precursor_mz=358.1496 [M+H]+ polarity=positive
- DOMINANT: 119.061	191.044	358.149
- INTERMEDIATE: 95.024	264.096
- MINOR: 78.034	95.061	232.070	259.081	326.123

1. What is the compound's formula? C15H18F3N5O2
2. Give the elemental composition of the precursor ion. C15H19F3N5O2+
3. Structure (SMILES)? COC1CC(c2ncc[nH]2)N(C(=O)c2cnn(CCC(F)(F)F)c2)C1
4. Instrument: Bruker timsTOF Pro 2
5. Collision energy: stepped 20/40/60 eV
6. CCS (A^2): 182.0
